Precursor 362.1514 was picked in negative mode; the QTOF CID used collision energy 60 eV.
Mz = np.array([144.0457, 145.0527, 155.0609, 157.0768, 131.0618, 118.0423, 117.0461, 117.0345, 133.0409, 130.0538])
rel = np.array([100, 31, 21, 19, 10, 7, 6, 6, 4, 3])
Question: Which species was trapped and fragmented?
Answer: [M-H]-
Question: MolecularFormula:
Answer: C21H21N3O3
Question: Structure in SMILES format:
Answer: COc1ccc2[nH]cc(CC(=O)Nc3ccccc3N3CCCC3=O)c2c1
